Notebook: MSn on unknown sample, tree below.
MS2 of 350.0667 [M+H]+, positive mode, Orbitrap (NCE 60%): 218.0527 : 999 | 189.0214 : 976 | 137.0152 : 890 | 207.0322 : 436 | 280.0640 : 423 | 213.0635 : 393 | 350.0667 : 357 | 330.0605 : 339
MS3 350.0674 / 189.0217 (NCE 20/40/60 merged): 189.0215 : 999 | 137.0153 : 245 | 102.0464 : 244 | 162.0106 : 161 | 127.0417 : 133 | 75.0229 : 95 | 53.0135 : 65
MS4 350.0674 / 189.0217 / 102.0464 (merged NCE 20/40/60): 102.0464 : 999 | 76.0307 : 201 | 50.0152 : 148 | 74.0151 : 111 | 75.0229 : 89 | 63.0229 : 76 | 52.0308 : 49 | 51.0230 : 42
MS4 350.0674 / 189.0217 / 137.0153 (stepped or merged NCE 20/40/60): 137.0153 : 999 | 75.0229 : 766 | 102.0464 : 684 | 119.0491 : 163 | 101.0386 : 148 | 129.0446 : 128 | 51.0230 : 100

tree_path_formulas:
C17H12ClF3N3+, minus C7H6F3N gives C10H6ClN2+, minus C2N2 gives C8H6Cl+
FORMULA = C17H11ClF3N3
SMILES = FC(F)(F)c1ccc(Nc2nccc(-c3cccc(Cl)c3)n2)cc1
